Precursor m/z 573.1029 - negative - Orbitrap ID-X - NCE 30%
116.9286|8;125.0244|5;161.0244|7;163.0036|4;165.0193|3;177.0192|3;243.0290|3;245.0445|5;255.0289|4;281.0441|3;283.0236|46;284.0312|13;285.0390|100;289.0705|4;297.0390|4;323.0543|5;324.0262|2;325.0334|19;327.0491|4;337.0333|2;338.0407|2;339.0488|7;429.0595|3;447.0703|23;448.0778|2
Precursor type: [M-H]-
Neutral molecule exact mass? 574.1111
Formula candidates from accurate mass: C25H31ClO9S2 (+0.7 ppm), C30H22O12 (-1.7 ppm), C21H24F2N6O7S2 (-2.5 ppm), C20H16F6N10O2S (+3.3 ppm); 446 CHNOPSFCl formulas within 5 ppm
Predicted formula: C30H22O12
Identify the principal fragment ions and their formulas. 447.0703 C24H15O9-; 325.0334 C17H9O7-; 285.0390 C15H9O6-; 284.0312 C15H8O6-; 283.0236 C15H7O6-
Predicted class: Phenylpropanoids and polyketides / 2-arylbenzofuran flavonoids
2D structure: O=C1Oc2cc(O)c3c(c2C12c1c(O)cc(O)cc1OC2c1ccc(O)c(O)c1)OC(c1ccc(O)c(O)c1)C(O)C3
